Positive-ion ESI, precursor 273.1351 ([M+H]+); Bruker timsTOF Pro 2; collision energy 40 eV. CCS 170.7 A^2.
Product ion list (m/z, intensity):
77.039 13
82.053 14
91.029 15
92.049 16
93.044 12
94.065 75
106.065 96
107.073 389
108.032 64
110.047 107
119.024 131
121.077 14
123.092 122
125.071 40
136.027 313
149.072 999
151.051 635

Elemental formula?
C14H16N4O2
What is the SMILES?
COc1ccc(NC(=O)NCc2ccc(C)nc2)cn1
Chemical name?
3-(6-methoxypyridin-3-yl)-1-[(6-methylpyridin-3-yl)methyl]urea
